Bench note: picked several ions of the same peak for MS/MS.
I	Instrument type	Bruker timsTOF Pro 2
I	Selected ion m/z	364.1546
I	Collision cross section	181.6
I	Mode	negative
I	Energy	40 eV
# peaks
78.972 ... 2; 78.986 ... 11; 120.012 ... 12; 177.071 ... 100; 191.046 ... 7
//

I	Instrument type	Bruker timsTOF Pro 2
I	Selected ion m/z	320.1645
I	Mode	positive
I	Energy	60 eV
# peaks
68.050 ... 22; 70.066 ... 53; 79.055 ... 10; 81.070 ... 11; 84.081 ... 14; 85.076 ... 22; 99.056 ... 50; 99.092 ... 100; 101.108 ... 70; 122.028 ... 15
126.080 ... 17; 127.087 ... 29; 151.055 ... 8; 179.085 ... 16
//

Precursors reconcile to 319.1564 from 364.1546 as [M+HCOO]-, 319.1572 from 320.1645 as [M+H]+.
Elemental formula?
C13H25N3O4S
Interpreted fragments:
from the [M+H]+ precursor, 127.087 C6H11N2O+; 101.108 C5H13N2+; 99.092 C5H11N2+; 99.056 C4H7N2O+; 70.066 C4H8N+
Any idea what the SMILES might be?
N(C(=O)N1CCCN(S(C)(=O)=O)CC1)C1CCOC1(C)C
